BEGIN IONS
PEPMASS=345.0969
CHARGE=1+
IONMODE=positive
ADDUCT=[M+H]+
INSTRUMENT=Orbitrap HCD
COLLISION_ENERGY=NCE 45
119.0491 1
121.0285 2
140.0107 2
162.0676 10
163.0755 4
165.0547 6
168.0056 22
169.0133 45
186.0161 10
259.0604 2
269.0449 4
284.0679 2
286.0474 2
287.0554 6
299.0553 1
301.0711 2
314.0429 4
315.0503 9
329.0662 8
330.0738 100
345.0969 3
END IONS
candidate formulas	C18H16O7 (+0.1 ppm), C16H16ClF3N2O (-2.0 ppm), C12H22Cl2N2O5 (-2.8 ppm), C15H17FO8 (-3.3 ppm), C13H16F4O6 (+3.8 ppm); 49 CHNOPSFCl formulas within 5 ppm
formula	C18H16O7
precursor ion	C18H17O7+
class	Phenylpropanoids and polyketides > Flavonoids > O-methylated flavonoids
smiles	c1(OC)c(O)cc2oc(-c3ccc(OC)c(OC)c3)cc(=O)c2c1O
name	Eupatilin
